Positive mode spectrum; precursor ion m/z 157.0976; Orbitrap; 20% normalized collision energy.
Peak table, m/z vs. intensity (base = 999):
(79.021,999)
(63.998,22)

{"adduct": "[M+H-H2O]+", "formula": "C7H14N2O3"}
